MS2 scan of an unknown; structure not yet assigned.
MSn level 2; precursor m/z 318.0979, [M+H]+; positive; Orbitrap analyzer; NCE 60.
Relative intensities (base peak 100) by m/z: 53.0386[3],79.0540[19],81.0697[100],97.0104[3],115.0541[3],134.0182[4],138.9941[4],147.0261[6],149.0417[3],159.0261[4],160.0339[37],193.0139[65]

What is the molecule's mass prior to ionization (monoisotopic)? 317.0908
Which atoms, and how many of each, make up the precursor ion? C17H20NOS2+
Fragment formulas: 193.0139 C10H9S2+, 97.0104 C5H5S+, 81.0697 C6H9+, 79.0540 C6H7+, 53.0386 C4H5+
Composition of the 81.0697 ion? C6H9+
Determine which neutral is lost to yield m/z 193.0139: C7H11NO
Which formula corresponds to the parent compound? C17H19NOS2
How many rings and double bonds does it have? 9
Contained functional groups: amide; thiophene
Putative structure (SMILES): O=C(NCCc1ccc(-c2cccs2)s1)C1CC=CCC1
